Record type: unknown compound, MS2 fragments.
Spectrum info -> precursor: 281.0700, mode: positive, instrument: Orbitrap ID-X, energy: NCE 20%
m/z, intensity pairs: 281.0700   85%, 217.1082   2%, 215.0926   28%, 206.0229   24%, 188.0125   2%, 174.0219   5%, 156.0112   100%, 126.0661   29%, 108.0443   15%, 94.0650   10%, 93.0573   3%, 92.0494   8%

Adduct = [M+H]+
Formula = C11H12N4O3S
Name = sulfameter
Smiles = COc1cnc(NS(=O)(=O)c2ccc(N)cc2)nc1
